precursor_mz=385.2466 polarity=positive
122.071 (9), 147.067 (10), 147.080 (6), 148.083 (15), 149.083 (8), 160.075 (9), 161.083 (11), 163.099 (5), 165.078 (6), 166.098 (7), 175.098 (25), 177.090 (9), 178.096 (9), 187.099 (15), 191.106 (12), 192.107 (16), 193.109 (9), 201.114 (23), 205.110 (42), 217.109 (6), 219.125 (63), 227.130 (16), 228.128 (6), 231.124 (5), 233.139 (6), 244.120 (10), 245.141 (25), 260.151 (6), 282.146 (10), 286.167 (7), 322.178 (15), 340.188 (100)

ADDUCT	[M+H]+
NEUTRAL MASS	384.2386
FORMULA	C19H28N8O
NEUTRAL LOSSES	C2H7N (dimethylamine or ethylamine) to 340.188
GROUPS	alcohol; tertiary amine; piperazine; pyrrolidine; pyrimidine
SMILES	CN(C)CC1CC(O)CN1c1cc(N2CCN(c3ccnnc3)CC2)ncn1
INSTRUMENT	Bruker timsTOF Pro 2
COLLISION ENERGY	60 eV
CCS	180.4
